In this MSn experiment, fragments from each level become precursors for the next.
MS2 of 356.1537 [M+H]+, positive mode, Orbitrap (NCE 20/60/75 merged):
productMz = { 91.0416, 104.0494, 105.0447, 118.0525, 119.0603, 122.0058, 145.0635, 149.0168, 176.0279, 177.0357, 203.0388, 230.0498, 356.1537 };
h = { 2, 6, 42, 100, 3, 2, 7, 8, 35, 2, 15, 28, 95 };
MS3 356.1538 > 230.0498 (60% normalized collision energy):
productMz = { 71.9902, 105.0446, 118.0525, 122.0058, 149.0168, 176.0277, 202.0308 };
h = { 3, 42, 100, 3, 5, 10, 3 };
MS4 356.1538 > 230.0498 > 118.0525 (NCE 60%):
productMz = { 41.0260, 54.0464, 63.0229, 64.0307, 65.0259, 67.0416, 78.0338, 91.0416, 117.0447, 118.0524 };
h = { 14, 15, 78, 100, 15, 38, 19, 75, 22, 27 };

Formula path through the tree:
C18H22N5OS+ -(C8H14O)-> C10H8N5S+
FORMULA	C18H21N5OS
SMILES	C1CCC2(CC1)CN(c1nn3cc(-c4cccnc4)nc3s1)CCO2
